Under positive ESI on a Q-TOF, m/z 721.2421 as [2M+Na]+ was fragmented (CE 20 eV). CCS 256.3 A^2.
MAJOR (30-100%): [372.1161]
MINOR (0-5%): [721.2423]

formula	C17H20FN3O2S
rdbe	9
